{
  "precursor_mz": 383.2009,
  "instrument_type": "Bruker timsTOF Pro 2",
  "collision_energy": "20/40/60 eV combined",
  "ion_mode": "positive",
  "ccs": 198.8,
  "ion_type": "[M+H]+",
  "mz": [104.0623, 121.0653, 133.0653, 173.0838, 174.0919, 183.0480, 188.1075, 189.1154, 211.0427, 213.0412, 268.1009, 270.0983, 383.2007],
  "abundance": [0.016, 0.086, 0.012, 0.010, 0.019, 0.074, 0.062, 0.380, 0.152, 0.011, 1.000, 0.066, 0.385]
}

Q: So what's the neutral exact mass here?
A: 382.1926
Q: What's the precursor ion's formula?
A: C19H31N2O4S+
Q: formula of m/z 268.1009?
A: C13H18NO3S+
Q: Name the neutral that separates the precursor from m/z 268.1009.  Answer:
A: C6H13NO
Q: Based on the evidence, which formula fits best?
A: C19H30N2O4S
Q: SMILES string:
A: Cc1cc(S(C)(=O)=O)cc(C(=O)N(C)CCN2CC(C)OC(C)C2)c1C
